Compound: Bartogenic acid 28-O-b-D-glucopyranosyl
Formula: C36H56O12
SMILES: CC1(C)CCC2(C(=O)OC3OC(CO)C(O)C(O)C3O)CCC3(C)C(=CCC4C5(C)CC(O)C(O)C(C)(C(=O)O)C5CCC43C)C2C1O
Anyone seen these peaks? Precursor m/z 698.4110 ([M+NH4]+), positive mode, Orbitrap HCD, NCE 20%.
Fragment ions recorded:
[455.316 100.0] <C29H43O4+>, [473.327 70.7] <C29H45O5+>, [501.321 44.4] <C30H45O6+>, [437.305 35.7] <C29H41O3+>, [249.149 22.0] <C15H21O3+>, [483.309 15.2] <C30H43O5+>, [371.258 13.9] <C24H35O3+>, [235.133 12.5] <C14H19O3+>, [247.168 12.5] <C16H23O2+>, [409.310 11.2] <C28H41O2+>, [419.296 10.9] <C29H39O2+>
